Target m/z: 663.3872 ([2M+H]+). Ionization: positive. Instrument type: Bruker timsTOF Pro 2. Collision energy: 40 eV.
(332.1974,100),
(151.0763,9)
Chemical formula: C18H25N3O3. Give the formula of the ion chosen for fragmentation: C36H51N6O6+. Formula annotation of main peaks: 332.1974 C18H26N3O3+, 151.0763 C9H11O2+. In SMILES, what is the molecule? COc1cc(CNc2nnc(CC3CCCCC3)o2)cc(OC)c1.
